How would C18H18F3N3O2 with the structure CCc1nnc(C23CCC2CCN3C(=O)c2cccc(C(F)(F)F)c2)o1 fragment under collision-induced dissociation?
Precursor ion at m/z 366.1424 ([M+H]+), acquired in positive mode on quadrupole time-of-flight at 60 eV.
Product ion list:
strong (>30%): 173.022 [C8H4F3O+] 145.027 [C7H4F3+]
medium (5-30%): 173.033 [C9H5N2O2+]
weak (<5%): 95.030
